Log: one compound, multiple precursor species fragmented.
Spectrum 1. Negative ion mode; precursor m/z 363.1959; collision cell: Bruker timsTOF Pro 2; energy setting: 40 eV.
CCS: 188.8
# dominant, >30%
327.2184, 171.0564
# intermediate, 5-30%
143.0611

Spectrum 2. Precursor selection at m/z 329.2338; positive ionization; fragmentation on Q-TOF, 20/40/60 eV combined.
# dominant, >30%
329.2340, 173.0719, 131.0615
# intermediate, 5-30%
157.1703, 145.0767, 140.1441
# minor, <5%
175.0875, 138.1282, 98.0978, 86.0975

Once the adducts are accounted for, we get 328.2265 from 363.1959 as [M+Cl]-; 328.2265 from 329.2338 as [M+H]+.
Formula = C19H28N4O
Fragments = from the [M+Cl]- precursor, 327.2184 C19H27N4O-; 171.0564 C10H7N2O-; 143.0611 C9H7N2-
Smiles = c1cccc2nc(CCC(=O)NCC3CCCN(C(C)C)C3)[nH]c12
